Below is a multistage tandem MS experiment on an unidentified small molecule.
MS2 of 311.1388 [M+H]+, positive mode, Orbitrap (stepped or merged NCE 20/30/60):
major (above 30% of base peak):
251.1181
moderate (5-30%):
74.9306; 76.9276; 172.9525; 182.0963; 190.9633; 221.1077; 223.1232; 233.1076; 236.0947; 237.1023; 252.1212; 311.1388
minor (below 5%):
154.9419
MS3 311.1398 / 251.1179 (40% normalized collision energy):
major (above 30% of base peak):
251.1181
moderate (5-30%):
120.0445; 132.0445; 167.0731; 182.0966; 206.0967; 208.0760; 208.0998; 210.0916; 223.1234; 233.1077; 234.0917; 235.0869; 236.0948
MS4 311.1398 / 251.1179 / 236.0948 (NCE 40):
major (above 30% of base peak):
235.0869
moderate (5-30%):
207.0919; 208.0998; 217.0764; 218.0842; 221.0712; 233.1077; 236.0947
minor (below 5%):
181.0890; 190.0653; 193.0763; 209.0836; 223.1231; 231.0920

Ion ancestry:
C18H19N2O3+, minus C2H4O2 gives C16H15N2O+, minus CH3 gives C15H12N2O+
1. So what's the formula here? C18H18N2O3
2. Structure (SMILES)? Cc1[nH]c(C=C2C(=O)Nc3ccccc32)c(C)c1CCC(=O)O
3. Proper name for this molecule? Orantinib
